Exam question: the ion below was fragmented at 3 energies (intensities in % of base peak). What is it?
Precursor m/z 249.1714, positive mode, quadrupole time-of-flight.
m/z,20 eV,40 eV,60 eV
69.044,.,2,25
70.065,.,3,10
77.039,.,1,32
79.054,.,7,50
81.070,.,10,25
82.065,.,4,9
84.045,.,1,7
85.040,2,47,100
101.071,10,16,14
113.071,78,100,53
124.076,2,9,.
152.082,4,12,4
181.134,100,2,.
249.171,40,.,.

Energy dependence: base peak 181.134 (C10H17N2O+) at low CE -> 85.040 (C3H5N2O+) at high CE.
{"adduct": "[M+H]+", "fragments": "181.134 C10H17N2O+; 152.082 C7H10N3O+; 113.071 C5H9N2O+; 101.071 C4H9N2O+; 85.040 C3H5N2O+; 81.070 C6H9+; 79.054 C6H7+; 77.039 C6H5+", "formula": "C13H20N4O", "smiles": "O=C(NCCCn1ccnc1)N1CCC12CCC2"}
